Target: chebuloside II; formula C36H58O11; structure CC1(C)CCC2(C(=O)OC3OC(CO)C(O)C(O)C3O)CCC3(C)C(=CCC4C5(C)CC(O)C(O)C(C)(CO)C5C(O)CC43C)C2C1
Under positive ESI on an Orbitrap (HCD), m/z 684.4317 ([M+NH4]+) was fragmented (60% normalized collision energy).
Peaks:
- above 30% of base peak: 81.070 [C6H9+] 93.070 [C7H9+] 95.085 [C7H11+] 105.070 [C8H9+] 107.085 [C8H11+] 109.101 [C8H13+] 119.085 [C9H11+] 121.101 [C9H13+] 131.085 [C10H11+] 133.101 [C10H13+] 145.101 [C11H13+] 147.117 [C11H15+] 157.101 [C12H13+] 159.116 [C12H15+] 171.117 [C13H15+] 173.132 [C13H17+] 187.148 [C14H19+] 189.164 [C14H21+] 201.164 [C15H21+] 215.179 [C16H23+]
